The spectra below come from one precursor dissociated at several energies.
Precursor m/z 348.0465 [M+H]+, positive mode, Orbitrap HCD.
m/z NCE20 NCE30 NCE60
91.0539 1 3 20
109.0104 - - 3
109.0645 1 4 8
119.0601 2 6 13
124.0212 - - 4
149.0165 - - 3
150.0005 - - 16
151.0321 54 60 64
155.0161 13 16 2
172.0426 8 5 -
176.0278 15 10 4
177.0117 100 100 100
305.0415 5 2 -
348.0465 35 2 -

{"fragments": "177.0117 C8H5N2OS+; 176.0278 C8H6N3S+; 155.0161 C7H7O2S+; 151.0321 C7H7N2S+; 150.0005 C7H4NOS+; 91.0539 C7H7+", "formula": "C15H13N3O3S2", "smiles": "Cc1ccc(S(=O)(=O)NC(=O)Nc2nc3ccccc3s2)cc1"}
